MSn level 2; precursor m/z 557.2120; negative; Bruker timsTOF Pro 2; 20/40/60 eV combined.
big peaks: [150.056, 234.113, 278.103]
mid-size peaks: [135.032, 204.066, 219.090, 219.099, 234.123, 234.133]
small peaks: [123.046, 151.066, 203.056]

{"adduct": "[2M-H]-", "formula": "C14H17NO5", "smiles": "COc1ccc(CNC(=O)C2(C(=O)O)CC2)cc1OC"}
